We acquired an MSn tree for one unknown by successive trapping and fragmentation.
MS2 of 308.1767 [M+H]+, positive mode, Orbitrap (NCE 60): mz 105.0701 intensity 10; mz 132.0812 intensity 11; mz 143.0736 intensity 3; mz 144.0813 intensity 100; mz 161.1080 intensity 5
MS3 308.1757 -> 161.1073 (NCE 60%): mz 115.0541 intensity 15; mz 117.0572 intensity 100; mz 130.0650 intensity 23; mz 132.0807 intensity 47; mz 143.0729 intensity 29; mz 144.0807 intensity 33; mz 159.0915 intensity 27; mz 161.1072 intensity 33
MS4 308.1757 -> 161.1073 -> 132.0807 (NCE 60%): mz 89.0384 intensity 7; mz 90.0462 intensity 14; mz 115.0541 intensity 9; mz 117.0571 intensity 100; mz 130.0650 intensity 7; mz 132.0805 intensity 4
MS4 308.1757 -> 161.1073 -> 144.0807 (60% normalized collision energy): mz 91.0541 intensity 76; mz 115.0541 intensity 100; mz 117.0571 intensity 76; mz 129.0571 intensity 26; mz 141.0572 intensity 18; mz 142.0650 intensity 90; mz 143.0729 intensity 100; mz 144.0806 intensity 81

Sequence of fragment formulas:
C19H22N3O+ -(C9H9NO)-> C10H13N2+ -(CH3N)-> C9H10N+
C19H22N3O+ -(C9H9NO)-> C10H13N2+ -(H3N)-> C10H10N+
formula	C19H21N3O
smiles	CC(NC(=O)N1CCC2Cc3ncccc3C21)c1ccccc1
